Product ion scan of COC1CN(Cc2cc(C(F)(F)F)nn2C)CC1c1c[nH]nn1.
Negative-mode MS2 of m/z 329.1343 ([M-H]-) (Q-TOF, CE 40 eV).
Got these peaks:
135.068 100 C6H7N4-
329.132 67 C13H16F3N6O-
134.059 40
133.051 31 C6H5N4-
107.048 30
108.056 20 C5H6N3-
143.041 19 C6H5F2N2-
104.038 16
